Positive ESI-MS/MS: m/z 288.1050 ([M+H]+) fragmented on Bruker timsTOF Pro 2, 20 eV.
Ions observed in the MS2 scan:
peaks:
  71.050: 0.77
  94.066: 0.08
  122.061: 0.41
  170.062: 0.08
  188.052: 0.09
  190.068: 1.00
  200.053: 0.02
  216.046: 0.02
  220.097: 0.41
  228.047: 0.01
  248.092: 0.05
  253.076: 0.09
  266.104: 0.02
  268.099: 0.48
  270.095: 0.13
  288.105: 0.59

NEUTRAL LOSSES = H2O (water) to 270.095, FH (hydrogen fluoride) to 268.099
FORMULA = C13H15F2NO4
RDBE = 6
SMILES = COc1ccc(NC(=O)C2CCCO2)cc1OC(F)F
